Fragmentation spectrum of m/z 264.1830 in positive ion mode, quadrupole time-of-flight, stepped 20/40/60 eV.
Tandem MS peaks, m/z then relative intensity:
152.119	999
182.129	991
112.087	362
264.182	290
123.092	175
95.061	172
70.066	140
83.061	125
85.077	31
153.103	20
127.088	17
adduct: [M+H]+
neutral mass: 263.1746
fragments: 182.129 C9H16N3O+; 152.119 C8H14N3+; 112.087 C5H10N3+
formula: C13H21N5O
groups: secondary amine; pyrazole
name: [1-(4-methyl-1H-pyrazol-1-yl)propan-2-yl][(5-propyl-1,2,4-oxadiazol-3-yl)methyl]amine
smiles: CCCc1nc(CNC(C)Cn2cc(C)cn2)no1
